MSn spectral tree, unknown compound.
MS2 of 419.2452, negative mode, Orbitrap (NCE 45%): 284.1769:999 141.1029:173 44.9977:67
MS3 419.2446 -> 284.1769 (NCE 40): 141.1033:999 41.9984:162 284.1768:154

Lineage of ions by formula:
C25H31N4O2- -(C8H9NO)-> C17H22N3O-
adduct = [M-H]-
formula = C25H32N4O2
name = N-[2-(1H-indol-3-yl)ethyl]-2-[1-(3,4,5-trimethyl-1H-pyrrole-2-carbonyl)piperidin-4-yl]acetamide
smiles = Cc1[nH]c(C(=O)N2CCC(CC(=O)NCCc3c[nH]c4ccccc34)CC2)c(C)c1C
